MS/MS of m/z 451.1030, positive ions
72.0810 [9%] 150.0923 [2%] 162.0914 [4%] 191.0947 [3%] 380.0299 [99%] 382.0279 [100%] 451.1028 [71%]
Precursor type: [M+H]+. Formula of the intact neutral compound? C21H24BrFN2O3. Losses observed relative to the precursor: C4H9N (pyrrolidine) to 380.0299. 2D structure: COc1ccccc1C(CNC(=O)COc1ccc(F)cc1Br)N1CCCC1. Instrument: Bruker timsTOF Pro 2. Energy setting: 20 eV. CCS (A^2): 194.7.
